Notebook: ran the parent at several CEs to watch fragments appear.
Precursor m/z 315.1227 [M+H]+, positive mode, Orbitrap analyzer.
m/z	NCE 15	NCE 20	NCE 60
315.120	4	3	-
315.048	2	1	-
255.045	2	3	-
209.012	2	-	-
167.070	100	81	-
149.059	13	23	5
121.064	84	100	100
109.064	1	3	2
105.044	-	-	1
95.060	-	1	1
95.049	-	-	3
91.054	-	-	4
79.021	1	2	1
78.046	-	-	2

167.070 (C9H11O3+) rules the low-energy spectrum, and 121.064 (C8H9O+) rules the high-energy one.
FRAGMENTS: 167.070 C9H11O3+, 149.059 C9H9O2+, 121.064 C8H9O+
FORMULA: C18H18O5
SMILES: COc1ccc(CC(=O)OCC(=O)c2ccc(OC)cc2)cc1
